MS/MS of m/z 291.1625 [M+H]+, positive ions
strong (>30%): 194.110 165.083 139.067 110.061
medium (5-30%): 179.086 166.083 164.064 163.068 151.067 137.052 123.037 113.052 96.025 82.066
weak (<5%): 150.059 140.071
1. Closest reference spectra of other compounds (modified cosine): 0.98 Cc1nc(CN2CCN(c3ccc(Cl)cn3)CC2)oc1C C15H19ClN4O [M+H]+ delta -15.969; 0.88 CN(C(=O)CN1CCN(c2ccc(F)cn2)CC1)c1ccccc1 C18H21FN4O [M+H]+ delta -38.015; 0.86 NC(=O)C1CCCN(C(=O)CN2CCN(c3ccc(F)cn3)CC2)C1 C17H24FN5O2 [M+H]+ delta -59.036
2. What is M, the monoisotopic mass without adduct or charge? 290.1543
3. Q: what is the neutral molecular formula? C15H19FN4O
4. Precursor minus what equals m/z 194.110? C5H7NO
5. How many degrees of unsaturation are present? 8
6. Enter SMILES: Cc1nc(CN2CCN(c3ccc(F)cn3)CC2)oc1C
7. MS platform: Bruker timsTOF Pro 2
8. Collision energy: 40 eV
9. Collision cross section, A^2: 168.8
